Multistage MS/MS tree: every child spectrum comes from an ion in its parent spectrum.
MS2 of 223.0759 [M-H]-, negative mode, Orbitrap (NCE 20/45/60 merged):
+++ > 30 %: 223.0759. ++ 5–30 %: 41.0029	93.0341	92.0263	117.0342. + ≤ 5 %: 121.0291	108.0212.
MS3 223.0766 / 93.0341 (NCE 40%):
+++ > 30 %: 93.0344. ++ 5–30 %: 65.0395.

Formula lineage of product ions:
C15H11O2-, minus C9H6O gives C6H5O-
1. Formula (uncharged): C15H12O2
2. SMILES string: O=C(C=Cc1ccccc1)c1ccc(O)cc1
3. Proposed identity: 4'-Hydroxychalcone
